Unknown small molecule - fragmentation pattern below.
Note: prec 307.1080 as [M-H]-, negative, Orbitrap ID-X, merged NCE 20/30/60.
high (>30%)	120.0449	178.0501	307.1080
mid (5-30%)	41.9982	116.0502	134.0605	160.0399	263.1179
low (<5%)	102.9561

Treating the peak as [M-H]- leaves a neutral of 307.1080 + 1.0073 = 308.1153 Da.
There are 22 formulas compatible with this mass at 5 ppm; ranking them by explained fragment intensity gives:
C8H14F2N8O3 -1.4 ppm, 98%
C18H16N2O3 -2.6 ppm, 98%
C9H18FN6O3P -3.0 ppm, 98%
Coverage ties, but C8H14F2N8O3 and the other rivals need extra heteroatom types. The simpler C18H16N2O3 is right (-2.6 ppm; RDBE 12).
What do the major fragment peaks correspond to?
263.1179 C17H15N2O-, loss of carbon dioxide (CO2)
178.0501 C9H8NO3-, loss of C9H7N
160.0399 C9H6NO2-, loss of C9H9NO
134.0605 C8H8NO-, loss of C10H7NO2
120.0449 C7H6NO-, loss of C11H9NO2
116.0502 C8H6N-, loss of C10H9NO3
41.9982 CNO-, loss of C17H15NO2; cyanate
Explained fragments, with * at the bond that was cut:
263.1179 *C(Cc1c[nH]c2ccccc12)NC(=O)c1ccccc1
178.0501 *C(NC(=O)c1ccccc1)C(=O)O
160.0399 *C(=O)C(*)NC(=O)c1ccccc1
134.0605 *C(*)NC(=O)c1ccccc1
Record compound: N-benzoyltryptophan [C18H16N2O3] c1cccc2c(CC(NC(=O)c3ccccc3)C(=O)O)c[nH]c12
Chemotaxonomic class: Benzenoids > Benzene and substituted derivatives
